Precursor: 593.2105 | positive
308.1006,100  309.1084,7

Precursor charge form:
[2M+Na]+
Q: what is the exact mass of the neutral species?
285.1113
Elemental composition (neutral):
C15H15N3O3
Peak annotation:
308.1006 C15H15N3NaO3+
MS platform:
Bruker timsTOF Pro 2
Collision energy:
40 eV
CCS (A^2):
233.8
